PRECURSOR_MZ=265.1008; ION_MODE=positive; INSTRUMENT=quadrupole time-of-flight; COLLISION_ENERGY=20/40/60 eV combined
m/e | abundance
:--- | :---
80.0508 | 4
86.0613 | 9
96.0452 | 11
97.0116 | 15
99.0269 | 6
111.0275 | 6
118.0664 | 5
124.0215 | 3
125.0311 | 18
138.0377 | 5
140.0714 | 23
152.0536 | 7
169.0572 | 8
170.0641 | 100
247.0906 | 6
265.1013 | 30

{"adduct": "[M+H]+", "formula": "C13H16N2O2S", "fragments": "170.0641 C8H12NOS+, 169.0572 C8H11NOS+, 152.0536 C8H10NS+, 140.0714 C7H10NO2+, 125.0311 C6H7NS+, 97.0116 C5H5S+, 96.0452 C5H6NO+, 86.0613 C4H8NO+", "groups": "amide, nitrile, morpholine, thiophene", "smiles": "N#CCCCC(=O)N1CCOC(c2cccs2)C1"}
